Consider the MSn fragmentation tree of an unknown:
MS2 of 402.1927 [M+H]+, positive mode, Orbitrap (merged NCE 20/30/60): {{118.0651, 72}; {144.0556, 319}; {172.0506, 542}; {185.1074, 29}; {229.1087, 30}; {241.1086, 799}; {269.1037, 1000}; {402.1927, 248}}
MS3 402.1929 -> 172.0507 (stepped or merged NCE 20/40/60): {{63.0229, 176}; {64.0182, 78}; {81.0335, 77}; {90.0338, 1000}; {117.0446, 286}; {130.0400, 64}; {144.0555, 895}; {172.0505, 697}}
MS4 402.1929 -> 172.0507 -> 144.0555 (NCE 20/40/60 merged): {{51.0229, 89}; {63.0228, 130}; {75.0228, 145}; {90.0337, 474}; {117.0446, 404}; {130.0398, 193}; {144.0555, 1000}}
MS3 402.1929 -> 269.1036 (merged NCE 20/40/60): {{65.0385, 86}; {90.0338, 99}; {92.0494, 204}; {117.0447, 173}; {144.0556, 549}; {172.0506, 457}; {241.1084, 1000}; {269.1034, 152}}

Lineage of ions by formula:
C23H24N5O2+ -(C9H11N)-> C14H13N4O2+
1. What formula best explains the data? C23H23N5O2
2. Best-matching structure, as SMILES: CCCc1nnc2c(=O)n(CC(=O)N3CCCc4ccccc43)c3ccccc3n12
